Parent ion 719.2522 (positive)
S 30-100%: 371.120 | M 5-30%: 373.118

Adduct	[2M+Na]+
Formula	C18H21FN2O2S
Instrument	Bruker timsTOF Pro 2
Collision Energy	stepped 20/40/60 eV
Ccs	260.9
